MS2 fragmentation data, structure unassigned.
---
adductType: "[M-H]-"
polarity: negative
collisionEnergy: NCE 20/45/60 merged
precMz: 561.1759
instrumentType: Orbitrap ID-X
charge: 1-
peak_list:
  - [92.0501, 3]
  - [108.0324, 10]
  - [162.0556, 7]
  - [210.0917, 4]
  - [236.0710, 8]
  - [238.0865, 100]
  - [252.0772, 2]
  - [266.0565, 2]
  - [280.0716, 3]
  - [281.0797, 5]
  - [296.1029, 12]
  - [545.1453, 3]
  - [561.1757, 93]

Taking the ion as [M-H]-, the neutral mass is 561.1759 + 1.0073 = 562.1832 Da.
There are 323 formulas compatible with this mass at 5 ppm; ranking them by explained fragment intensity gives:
C23H25F3N10O2S -0.5 ppm, 100%
C32H26N4O6 -3.7 ppm, 100%
C25H31FN6O4S2 -0.1 ppm, 98%
C26H31ClN4O8 +0.2 ppm, 98%
C25H31N4O9P +0.6 ppm, 98%
Result: C32H26N4O6 (-3.7 ppm, RDBE 22). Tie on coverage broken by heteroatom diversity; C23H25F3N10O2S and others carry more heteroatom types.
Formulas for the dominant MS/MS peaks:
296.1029 C16H14N3O3-, loss of C16H11NO3
280.0716 C15H10N3O3-, loss of C17H15NO3
238.0865 C15H12NO2-, loss of C17H13N3O4
236.0710 C15H10NO2-, loss of C17H15N3O4
210.0917 C14H12NO-, loss of C18H13N3O5
162.0556 C9H8NO2-, loss of C23H17N3O4
108.0324 C5H4N2O-, loss of C27H21N2O5
Result: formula C32H26N4O6, SMILES COc1cc2nccc(Oc3ccc(NC(=O)c4cc5c(n(-c6ccccc6)c4=O)CCCC5=O)nc3)c2cc1OC
Caveat: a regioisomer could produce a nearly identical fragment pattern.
